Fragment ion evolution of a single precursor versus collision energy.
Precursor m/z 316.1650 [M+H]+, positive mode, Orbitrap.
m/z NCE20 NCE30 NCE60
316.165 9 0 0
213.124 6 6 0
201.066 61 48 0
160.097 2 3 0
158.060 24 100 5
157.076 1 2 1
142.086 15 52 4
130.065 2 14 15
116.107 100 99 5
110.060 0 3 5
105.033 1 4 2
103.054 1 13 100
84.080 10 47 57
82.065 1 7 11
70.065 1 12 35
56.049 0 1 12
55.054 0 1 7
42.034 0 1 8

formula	C17H21N3O3
smiles	COC1CCCN(C(=O)NCc2coc(-c3ccccc3)n2)C1
